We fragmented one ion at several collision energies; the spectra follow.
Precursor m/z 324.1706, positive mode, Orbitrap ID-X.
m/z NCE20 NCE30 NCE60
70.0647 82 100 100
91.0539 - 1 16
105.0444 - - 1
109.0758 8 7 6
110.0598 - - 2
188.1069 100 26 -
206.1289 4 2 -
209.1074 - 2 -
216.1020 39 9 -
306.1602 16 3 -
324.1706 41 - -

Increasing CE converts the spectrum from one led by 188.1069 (C12H14NO+) to one led by 70.0647 (C4H8N+).
- Anyone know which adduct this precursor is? [M+H]+
- Chemical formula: C19H21N3O2
- Putative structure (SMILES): Cc1cccc(NC(=O)C2CCCN2C(=O)Cc2ccccc2)n1
